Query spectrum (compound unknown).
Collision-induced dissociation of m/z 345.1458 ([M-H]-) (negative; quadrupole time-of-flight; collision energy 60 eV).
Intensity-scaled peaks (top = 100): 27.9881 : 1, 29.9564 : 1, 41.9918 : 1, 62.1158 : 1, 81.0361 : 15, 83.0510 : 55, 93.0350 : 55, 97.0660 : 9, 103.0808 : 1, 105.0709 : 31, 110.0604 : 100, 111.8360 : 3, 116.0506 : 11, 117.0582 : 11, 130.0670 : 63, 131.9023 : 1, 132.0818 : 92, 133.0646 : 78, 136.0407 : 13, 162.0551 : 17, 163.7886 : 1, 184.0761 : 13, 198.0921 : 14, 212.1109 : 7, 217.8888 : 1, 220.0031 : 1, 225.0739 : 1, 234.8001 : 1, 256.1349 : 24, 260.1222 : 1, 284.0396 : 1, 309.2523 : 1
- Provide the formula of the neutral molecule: C18H22N2O5
- Connectivity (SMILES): CCOc1ccccc1C(=O)N1CCN(C(=O)C2(C(=O)O)CC2)CC1
